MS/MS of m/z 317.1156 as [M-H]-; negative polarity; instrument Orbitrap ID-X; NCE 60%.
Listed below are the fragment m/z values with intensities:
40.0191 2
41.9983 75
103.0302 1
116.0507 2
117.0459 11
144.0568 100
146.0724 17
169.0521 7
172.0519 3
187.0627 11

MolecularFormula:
C17H14N6O
Q: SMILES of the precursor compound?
O=C(NCc1nc2ccccc2[nH]1)c1cc(-c2ccncc2)n[nH]1
